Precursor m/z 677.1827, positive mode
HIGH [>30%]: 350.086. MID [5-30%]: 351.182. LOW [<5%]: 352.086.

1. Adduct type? [2M+Na]+
2. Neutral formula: C15H21NO3S2
3. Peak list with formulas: 350.086 C15H21NNaO3S2+
4. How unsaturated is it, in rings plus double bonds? 6
5. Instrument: Bruker timsTOF Pro 2
6. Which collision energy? 40 eV
7. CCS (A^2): 261.4
